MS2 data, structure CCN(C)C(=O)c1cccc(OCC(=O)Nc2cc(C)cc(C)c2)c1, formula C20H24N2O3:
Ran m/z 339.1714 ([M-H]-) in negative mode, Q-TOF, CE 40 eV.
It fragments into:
121.066 (3, C8H9O-), 150.056 (3, C8H8NO2-), 178.087 (100, C10H12NO2-), 183.011 (2), 221.157 (9), 281.164 (31, C18H21N2O-)
